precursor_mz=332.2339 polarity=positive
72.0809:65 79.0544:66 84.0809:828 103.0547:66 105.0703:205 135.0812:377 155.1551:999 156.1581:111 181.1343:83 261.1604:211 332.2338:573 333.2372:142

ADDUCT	[M+H]+
NEUTRAL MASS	331.2260
CANDIDATE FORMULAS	C19H29N3O2 (+2.0 ppm), C14H27F2N7 (-9.0 ppm), C16H30F5N (-9.7 ppm); 13 CHNOPSFCl formulas within 10 ppm
FORMULA	C19H29N3O2
FRAGMENTS	261.1604 C15H21N2O2+, 181.1343 C10H17N2O+, 155.1551 C9H19N2+, 135.0812 C9H11O+, 105.0703 C8H9+, 103.0547 C8H7+, 84.0809 C5H10N+, 79.0544 C6H7+
SMILES	COc1ccccc1CCNC(=O)N1CCCC1CN1CCCC1
INSTRUMENT	Bruker timsTOF Pro 2
COLLISION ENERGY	stepped 20/40/60 eV
CCS	178.3
